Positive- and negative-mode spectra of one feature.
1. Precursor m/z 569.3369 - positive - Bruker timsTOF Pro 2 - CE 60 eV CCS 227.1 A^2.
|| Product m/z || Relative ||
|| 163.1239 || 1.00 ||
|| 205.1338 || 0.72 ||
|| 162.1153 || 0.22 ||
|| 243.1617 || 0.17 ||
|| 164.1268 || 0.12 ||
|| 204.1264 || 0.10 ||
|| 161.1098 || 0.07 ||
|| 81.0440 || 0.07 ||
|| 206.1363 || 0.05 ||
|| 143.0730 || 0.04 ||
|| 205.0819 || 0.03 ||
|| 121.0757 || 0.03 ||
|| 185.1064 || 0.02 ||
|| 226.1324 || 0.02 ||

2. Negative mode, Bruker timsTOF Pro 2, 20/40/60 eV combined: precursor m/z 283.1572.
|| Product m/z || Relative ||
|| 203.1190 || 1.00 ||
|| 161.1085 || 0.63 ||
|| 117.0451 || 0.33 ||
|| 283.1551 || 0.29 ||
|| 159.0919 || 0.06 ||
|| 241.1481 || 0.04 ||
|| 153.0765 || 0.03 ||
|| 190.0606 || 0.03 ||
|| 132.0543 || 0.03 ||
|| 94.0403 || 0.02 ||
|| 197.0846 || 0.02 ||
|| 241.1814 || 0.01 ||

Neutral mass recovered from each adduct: 284.1648 from 569.3369 as [2M+H]+; 284.1645 from 283.1572 as [M-H]-.
Which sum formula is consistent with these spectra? C16H20N4O
Peak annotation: from the [M-H]- precursor, 203.1190 C12H15N2O-; 161.1085 C10H13N2-; 159.0919 C10H11N2-; 117.0451 C7H5N2-
SMILES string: CC(=O)N1CC(C)CN(Cc2cc[nH]n2)c2ccccc21
